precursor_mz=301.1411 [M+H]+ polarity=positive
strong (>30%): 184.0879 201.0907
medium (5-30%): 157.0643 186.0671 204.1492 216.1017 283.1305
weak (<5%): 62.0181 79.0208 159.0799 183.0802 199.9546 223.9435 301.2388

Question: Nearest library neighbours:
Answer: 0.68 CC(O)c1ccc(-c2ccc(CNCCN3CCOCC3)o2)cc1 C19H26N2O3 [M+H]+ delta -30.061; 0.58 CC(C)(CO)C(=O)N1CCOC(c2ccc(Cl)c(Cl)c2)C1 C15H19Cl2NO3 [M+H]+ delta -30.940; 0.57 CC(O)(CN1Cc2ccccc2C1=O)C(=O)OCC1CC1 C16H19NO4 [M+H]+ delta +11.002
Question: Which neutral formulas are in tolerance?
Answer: C14H16N6O2 (+1.2 ppm), C10H21FN2O7 (+1.8 ppm), C11H17FN6O3 (-2.6 ppm); 19 CHNOPSFCl formulas within 5 ppm
Question: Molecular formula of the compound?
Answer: C14H16N6O2
Question: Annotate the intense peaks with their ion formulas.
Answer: 283.1305 C14H15N6O+; 216.1017 C13H14NO2+; 201.0907 C13H13O2+; 183.0802 C13H11O+; 157.0643 C11H9O+
Question: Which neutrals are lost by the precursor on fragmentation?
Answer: H2O (water) to 283.1305
Question: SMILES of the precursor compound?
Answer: CC(O)c1ccc(-c2ccc(CNn3nnnc3N)o2)cc1
Question: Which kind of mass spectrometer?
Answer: Orbitrap ID-X
Question: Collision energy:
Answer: merged NCE 20/30/60
